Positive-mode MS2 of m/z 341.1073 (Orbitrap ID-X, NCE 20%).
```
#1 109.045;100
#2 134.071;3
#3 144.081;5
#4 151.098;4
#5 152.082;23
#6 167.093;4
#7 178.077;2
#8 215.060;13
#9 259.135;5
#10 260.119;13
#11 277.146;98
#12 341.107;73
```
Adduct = [M+H]+
Formula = C14H17FN4O3S
Fragments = 215.060 C7H11N4O2S+; 152.082 C7H10N3O+; 109.045 C7H6F+
Diagnostic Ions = 109.045 = fluorobenzyl
Smiles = [nH]1ncnc1C1CCC(CNS(=O)(=O)Cc2ccccc2F)O1
